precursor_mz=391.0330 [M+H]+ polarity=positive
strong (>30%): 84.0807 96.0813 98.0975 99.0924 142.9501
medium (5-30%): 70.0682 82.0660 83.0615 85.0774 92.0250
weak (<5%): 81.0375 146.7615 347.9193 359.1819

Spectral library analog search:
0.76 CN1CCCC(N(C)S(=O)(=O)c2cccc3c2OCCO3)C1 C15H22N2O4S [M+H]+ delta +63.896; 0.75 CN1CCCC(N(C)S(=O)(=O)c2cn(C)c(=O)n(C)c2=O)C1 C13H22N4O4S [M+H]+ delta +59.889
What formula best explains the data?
C14H19BrN2O4S
Key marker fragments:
84.0807 = tetrahydropyridinium (piperidine type)
Substructures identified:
carboxylic acid, tertiary amine, sulfonamide, benzene ring, piperidine, aryl bromide
Structure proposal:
O=C(O)c1ccc(S(=O)(=O)N(C)C2CCCN(C)C2)c(Br)c1
Which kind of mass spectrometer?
Bruker timsTOF Pro 2
Energy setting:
60 eV
CCS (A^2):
183.5
